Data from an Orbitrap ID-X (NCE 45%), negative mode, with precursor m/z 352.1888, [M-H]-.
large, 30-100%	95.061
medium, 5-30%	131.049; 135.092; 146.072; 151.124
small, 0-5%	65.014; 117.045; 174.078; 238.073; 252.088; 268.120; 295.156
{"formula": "C18H23N7O", "smiles": "CCc1c(C(=O)Nc2cccc(-c3nnnn3C)c2)cnn1C(C)(C)C"}
